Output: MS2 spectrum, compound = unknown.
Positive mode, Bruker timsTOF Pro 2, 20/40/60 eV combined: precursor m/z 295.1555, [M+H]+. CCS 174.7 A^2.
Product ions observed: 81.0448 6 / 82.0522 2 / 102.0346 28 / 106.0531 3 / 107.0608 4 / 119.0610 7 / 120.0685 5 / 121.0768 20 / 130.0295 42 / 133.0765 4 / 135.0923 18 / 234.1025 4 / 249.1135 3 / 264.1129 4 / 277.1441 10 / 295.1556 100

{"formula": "C17H18N4O", "smiles": "CN(CC1CCn2ccnc2C1)C(=O)c1ccc(C#N)cc1"}
